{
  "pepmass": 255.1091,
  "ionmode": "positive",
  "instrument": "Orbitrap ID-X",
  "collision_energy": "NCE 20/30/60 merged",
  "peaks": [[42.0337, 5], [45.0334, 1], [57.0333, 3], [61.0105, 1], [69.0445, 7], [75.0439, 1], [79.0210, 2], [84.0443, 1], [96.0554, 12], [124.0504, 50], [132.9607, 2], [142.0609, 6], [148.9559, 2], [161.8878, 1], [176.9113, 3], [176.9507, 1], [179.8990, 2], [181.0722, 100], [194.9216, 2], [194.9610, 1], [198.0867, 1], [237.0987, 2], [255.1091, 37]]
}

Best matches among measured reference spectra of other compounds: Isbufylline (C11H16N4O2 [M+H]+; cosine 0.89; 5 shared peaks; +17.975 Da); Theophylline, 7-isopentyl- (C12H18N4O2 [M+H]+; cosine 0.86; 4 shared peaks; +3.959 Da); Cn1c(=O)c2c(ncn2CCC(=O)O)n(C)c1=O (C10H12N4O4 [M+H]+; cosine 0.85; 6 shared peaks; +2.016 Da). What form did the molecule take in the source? [M+H]+. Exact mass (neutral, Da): 254.1015. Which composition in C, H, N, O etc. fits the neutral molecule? C10H14N4O4. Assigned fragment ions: 181.0722 C7H9N4O2+, 57.0333 C3H5O+. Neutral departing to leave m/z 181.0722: C3H6O2. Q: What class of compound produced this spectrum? Imidazopyrimidines / Purines and purine derivatives. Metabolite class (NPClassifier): Alkaloids; Pseudoalkaloids; Purine alkaloids. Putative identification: dyphylline. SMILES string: Cn1c(=O)c2c(ncn2CC(O)CO)n(C)c1=O.
